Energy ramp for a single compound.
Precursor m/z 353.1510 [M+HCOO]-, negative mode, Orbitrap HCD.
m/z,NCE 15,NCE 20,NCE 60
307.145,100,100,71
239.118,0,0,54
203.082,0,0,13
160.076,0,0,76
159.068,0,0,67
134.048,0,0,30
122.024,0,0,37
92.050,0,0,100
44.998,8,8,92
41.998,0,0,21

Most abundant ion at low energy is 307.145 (C19H19N2O2-); at high energy it is 92.050 (C6H6N-).
Which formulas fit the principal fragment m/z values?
307.145 C19H19N2O2-, 239.118 C15H15N2O-, 203.082 C11H11N2O2-, 160.076 C10H10NO-, 159.068 C10H9NO-, 134.048 C7H6N2O-, 92.050 C6H6N-, 41.998 CNO-
Composition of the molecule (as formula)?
C19H20N2O2
Structural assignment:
CC(NC(=O)c1ccc(NC(=O)C2CC2)cc1)c1ccccc1
